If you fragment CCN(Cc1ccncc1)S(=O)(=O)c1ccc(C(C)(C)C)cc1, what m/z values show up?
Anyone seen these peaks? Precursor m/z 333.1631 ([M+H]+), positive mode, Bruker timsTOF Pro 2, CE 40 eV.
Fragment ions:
strong (>30%): 135.0919 [C8H11N2+]
medium (5-30%): 80.0495 [C5H6N+] 93.0574 [C6H7N+] 118.0653 [C8H8N+] 120.0684 [C7H8N2+]
weak (<5%): 107.0604 [C6H7N2+] 119.0638 121.0759 [C7H9N2+]
Collision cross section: 191.0
